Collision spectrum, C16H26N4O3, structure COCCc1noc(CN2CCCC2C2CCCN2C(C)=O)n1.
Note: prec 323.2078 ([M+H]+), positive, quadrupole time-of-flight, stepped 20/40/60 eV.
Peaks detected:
High (>30%): 195.150, 323.209. Mid (5-30%): 84.081, 110.097, 136.113, 153.139. Low (<5%): 79.055, 124.113, 126.092, 166.123.
